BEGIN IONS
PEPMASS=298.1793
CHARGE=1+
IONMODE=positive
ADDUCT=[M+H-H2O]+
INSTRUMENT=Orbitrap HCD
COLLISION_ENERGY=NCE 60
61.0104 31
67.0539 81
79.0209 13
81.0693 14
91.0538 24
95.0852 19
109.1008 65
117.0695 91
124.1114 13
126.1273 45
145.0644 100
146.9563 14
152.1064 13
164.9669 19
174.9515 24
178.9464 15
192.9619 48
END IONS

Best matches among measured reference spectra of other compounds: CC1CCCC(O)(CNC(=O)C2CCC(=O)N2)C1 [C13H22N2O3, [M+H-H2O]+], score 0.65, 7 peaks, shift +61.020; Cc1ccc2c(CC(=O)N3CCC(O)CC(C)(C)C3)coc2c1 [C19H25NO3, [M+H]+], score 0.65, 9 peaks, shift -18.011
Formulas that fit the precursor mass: C14H26ClN5O (0.0 ppm), C9H23F2N7O3 (-1.4 ppm), C17H27F2NS (-2.0 ppm), C12H22FN7O2 (+2.2 ppm), C19H25NO3 (-2.7 ppm); 10 CHNOPSFCl formulas within 5 ppm
What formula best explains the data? C19H25NO3
PRECURSOR_FORMULA: C19H24NO2+
Which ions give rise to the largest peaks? 145.0644 C10H9O+, 117.0695 C9H9+, 67.0539 C5H7+
Which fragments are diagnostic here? 91.0538 = benzyl/tropylium
Molecule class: Phenylpropanoic acids
Which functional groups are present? carboxylic acid, amide, benzene ring, pyrrolidine
Any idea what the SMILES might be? O=C(O)C(CC(=O)N1CC2CCCCC2C1)Cc1ccccc1
Substance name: Mitiglinide
